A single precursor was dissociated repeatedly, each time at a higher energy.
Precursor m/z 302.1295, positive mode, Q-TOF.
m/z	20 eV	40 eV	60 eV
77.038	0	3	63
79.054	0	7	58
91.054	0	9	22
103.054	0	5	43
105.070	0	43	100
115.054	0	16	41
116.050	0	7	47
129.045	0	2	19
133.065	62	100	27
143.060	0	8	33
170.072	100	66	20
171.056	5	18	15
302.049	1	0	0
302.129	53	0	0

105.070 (C8H9+) becomes the base peak at high energy, while 170.072 (C10H8N3+) holds that role at low energy.
{"adduct": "[M+H-H2O]+", "fragments": "171.056 C10H7N2O+, 170.072 C10H8N3+, 143.060 C9H7N2+, 133.065 C9H9O+, 116.050 C8H6N+, 115.054 C9H7+, 105.070 C8H9+, 103.054 C8H7+", "formula": "C19H17N3O2", "smiles": "O=C(NC1c2ccccc2CC1O)c1ccccc1-n1cccn1"}
